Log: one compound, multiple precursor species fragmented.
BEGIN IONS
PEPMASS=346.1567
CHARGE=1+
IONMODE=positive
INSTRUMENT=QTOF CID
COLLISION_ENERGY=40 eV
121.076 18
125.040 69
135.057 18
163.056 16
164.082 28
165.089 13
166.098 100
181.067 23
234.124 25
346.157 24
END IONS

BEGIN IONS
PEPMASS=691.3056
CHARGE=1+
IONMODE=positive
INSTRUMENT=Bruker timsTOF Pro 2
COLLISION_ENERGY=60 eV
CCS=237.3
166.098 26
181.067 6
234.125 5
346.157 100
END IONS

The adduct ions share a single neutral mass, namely 345.1494 from 346.1567 as [M+H]+, 345.1492 from 691.3056 as [2M+H]+.
Q: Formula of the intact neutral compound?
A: C18H20FN3O3
Q: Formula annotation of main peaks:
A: from the [M+H]+ precursor, 234.124 C12H16N3O2+, 181.067 C10H10FO2+, 166.098 C8H12N3O+, 125.040 C7H6FO+, 121.076 C7H9N2+
Q: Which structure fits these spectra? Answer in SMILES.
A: Cn1nc2c(cc1=O)CN(C(=O)CCCc1ccc(O)c(F)c1)CC2
